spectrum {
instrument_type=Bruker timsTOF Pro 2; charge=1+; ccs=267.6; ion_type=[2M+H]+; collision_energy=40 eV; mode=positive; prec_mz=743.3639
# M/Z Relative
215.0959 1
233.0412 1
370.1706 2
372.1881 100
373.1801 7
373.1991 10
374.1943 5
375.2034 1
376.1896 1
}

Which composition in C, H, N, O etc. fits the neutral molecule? C19H25N5OS
Proposed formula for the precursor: C38H51N10O2S2+
Identify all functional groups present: amide; tertiary amine; pyridine; thiazole
SMILES: O=C(c1csc(Nc2ccccn2)n1)N1CCCN(CC2CCC2)CC1
What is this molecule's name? N-{4-[4-(cyclobutylmethyl)-1,4-diazepane-1-carbonyl]-1,3-thiazol-2-yl}pyridin-2-amine
